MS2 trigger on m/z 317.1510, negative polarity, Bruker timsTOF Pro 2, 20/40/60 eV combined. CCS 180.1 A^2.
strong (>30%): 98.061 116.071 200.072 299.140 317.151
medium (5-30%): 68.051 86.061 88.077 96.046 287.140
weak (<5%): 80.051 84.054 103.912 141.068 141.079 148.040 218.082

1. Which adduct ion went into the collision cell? [M-H]-
2. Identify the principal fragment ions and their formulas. 299.140 C17H19N2O3-, 287.140 C16H19N2O3-, 200.072 C12H10NO2-, 116.071 C5H10NO2-, 98.061 C5H8NO-, 96.046 C5H6NO-, 86.061 C4H8NO-, 68.051 C4H6N-
3. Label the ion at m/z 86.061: C4H8NO-
4. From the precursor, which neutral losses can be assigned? H2O (water) to 299.140, CH2O (formaldehyde) to 287.140
5. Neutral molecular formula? C17H22N2O4
6. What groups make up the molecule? alcohol, urea, benzene ring, morpholine, furan
7. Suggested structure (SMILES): Cc1oc2ccccc2c1CCNC(=O)N1CCOCC1CO
